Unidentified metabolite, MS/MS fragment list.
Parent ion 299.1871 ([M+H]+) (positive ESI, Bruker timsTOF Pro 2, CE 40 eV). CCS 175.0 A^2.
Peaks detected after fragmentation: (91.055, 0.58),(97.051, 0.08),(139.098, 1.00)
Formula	C17H22N4O
Smiles	CCCC(C(=O)Nc1nnc2n1CCCC2)c1ccccc1
Name	2-phenyl-N-{5H,6H,7H,8H-[1,2,4]triazolo[4,3-a]pyridin-3-yl}pentanamide
